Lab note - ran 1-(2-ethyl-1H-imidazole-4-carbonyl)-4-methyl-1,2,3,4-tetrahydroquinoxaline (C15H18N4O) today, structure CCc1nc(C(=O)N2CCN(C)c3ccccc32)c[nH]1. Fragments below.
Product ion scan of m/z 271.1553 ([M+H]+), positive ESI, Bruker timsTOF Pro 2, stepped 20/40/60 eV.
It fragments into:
68.050 3
80.050 2
95.061 15
119.061 2
123.056 100
133.077 9
134.085 13
147.092 4
148.100 4
149.108 36
271.155 23
Ion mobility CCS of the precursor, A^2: 165.3
